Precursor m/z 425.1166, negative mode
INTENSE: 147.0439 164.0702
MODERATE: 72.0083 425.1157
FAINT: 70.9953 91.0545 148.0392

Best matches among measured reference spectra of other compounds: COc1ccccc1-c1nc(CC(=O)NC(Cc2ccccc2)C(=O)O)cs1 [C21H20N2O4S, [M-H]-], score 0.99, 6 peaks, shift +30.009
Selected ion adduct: [M-H]-
What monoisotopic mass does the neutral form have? 426.1249
Q: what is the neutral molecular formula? C22H22N2O5S
Which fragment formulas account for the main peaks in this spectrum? 164.0702 C9H10NO2-, 147.0439 C9H7O2-, 72.0083 C2H2NO2-
Which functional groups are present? carboxylic acid; amide; methoxy; benzene ring; thiazole
Predicted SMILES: COc1cccc(-c2nc(CC(=O)NC(Cc3ccccc3)C(=O)O)cs2)c1OC
MS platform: Orbitrap ID-X
Which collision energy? merged NCE 20/30/60
